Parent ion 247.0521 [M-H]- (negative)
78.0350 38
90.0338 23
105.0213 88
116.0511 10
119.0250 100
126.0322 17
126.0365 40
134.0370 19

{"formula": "C12H9FN2O3", "groups": "amide, phenol, benzene ring, pyridine, aryl fluoride", "smiles": "c1(F)c(O)cccc1NC(=O)c1ncccc1O", "instrument": "Bruker timsTOF Pro 2", "collision_energy": "60 eV", "ccs": "158.9"}
